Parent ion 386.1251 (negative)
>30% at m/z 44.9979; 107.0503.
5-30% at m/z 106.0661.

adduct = [M+HCOO]-
candidate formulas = C19H19NO5 (+1.7 ppm), C12H17ClFN9 (-3.1 ppm), C7H19F4N7O2S (+3.5 ppm); 25 CHNOPSFCl formulas within 5 ppm
formula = C19H19NO5
precursor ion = C20H20NO7-
fragments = 107.0503 C7H7O-, 106.0661 C7H8N-
smiles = Cc1ccccc1OCC(=O)NCC(O)(c1ccoc1)c1ccco1
instrument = Orbitrap ID-X
collision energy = NCE 60%
